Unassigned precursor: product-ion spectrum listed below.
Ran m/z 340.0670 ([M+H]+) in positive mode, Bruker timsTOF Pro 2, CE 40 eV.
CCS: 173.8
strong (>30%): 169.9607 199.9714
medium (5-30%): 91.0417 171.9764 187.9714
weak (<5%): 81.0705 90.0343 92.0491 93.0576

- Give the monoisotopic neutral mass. 339.0582
- Elemental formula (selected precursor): C14H19BrN3O2+
- Top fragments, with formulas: 199.9714 C7H7BrNO+; 171.9764 C6H7BrN+; 169.9607 C6H5BrN+
- Formula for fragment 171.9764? C6H7BrN+
- Which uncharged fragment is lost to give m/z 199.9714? C7H12N2O
- Best-fit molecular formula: C14H18BrN3O2
- RDB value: 7
- Substructure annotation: methoxy; urea; pyridine; aryl bromide
- Annotated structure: COc1ncc(Br)cc1CNC(=O)NCC1CC=CC1
